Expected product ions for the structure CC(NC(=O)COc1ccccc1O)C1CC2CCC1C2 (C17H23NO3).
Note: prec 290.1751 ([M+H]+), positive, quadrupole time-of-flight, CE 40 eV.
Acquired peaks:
# m/z (Th);intensity;Ion
65.0390;0.02;C5H5+
67.0547;0.14;C5H7+
77.0389;0.17;C6H5+
79.0546;0.18;C6H7+
81.0702;1.00;C6H9+
86.0603;0.02;C4H8NO+
93.0338;0.04;C6H5O+
93.0703;0.02;C7H9+
95.0496;0.56;C6H7O+
123.0445;0.17;C7H7O2+
123.1170;0.11;C9H15+
168.0659;0.02;C8H10NO3+
